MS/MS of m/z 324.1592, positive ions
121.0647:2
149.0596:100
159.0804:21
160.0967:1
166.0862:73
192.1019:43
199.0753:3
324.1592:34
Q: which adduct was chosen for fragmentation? [M+H]+
Determine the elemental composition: C20H21NO3
Give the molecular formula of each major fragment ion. 192.1019 C11H14NO2+, 166.0862 C9H12NO2+, 159.0804 C11H11O+, 149.0596 C9H9O2+
Molecular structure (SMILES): CCOc1ccccc1C(=O)NC(C)Cc1cc2ccccc2o1
Instrument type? Orbitrap ID-X
Collision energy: NCE 15
